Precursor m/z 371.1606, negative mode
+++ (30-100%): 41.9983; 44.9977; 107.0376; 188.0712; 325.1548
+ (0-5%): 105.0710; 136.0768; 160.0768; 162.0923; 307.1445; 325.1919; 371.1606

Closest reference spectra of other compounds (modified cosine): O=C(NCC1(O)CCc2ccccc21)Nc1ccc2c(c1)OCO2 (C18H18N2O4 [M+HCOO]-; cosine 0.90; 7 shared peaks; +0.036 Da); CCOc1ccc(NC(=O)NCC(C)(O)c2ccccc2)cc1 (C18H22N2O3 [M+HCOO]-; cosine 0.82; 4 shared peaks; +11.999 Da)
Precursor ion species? [M+HCOO]-
What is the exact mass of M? 326.1630
Which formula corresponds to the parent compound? C19H22N2O3
Which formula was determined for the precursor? C20H23N2O5-
Label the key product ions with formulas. 325.1548 C19H21N2O3-, 188.0712 C11H10NO2-, 41.9983 CNO-
Neutral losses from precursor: CH2O2 (formic acid from the adduct) to 325.1548
Please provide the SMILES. CCOc1ccc(NC(=O)NCC2(O)Cc3ccccc3C2)cc1
Which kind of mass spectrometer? Orbitrap ID-X, MSn scans merged into one pseudo-MS2
Energy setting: stepped or merged NCE 15/20/40/60
